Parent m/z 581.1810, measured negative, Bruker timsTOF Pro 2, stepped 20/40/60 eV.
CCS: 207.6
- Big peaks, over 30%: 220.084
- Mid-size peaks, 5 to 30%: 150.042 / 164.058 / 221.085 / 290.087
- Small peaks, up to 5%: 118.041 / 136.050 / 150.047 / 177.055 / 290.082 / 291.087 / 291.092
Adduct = [2M-H]-
Formula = C10H12F3N5O2
Fragments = 290.087 C10H11F3N5O2-, 220.084 C9H10N5O2-, 164.058 C6H6N5O-
Rdbe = 6
Groups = alcohol; pyrimidine; trifluoromethyl
Smiles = CCC(O)(Cn1cnc2c(nnn2C)c1=O)C(F)(F)F
